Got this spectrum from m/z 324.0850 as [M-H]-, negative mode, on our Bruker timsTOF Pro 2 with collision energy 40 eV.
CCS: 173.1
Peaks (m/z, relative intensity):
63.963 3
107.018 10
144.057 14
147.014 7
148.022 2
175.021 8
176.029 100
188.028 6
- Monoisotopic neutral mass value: 325.0919
- PRECURSOR_FORMULA: C14H18N3O2S2-
- Exercise: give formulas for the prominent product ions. 176.029 C8H6N3S-, 144.057 C8H6N3-, 107.018 C3H7O2S-
- Fragment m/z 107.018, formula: C3H7O2S-
- Neutral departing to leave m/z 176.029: C6H12O2S
- Write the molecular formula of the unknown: C14H19N3O2S2
- What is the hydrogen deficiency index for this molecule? 7
- Moieties: thioether, benzene ring
- Annotated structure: CC(C)S(=O)(=O)CCCSc1nnc(-c2ccccc2)[nH]1
